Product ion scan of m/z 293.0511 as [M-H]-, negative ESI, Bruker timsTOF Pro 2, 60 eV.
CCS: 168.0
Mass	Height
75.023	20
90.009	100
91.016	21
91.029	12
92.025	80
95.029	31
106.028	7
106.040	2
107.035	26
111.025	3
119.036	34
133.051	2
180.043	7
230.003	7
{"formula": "C12H11FN4O2S", "groups": "aniline nitrogen, nitrile, sulfonamide, benzene ring, pyrazole, aryl fluoride", "smiles": "CCn1ncc(C#N)c1NS(=O)(=O)c1ccccc1F", "name": "N-(4-cyano-1-ethyl-1H-pyrazol-5-yl)-2-fluorobenzene-1-sulfonamide"}
